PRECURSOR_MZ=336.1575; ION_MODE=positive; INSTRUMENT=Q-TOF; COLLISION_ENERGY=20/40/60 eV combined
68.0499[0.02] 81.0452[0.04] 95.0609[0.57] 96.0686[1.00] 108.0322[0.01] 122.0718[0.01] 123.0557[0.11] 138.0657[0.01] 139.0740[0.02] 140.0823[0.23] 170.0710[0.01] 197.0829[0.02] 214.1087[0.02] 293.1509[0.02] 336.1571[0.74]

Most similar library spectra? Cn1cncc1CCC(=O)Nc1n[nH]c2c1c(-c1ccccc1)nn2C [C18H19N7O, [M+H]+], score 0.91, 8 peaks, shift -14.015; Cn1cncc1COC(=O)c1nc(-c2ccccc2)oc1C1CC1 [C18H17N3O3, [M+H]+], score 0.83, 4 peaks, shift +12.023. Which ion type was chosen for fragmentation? [M+H]+. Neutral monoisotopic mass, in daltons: 335.1495. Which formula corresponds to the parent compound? C17H17N7O. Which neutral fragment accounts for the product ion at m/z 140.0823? C11H8N4. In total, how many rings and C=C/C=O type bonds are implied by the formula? 13. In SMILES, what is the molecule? Cn1cncc1CC(=O)Nc1n[nH]c2c1c(-c1ccccc1)nn2C. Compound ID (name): 2-(1-methyl-1H-imidazol-5-yl)-N-{6-methyl-4-phenyl-1H,6H-[1,2]diazolo[3,4-c]pyrazol-3-yl}acetamide.
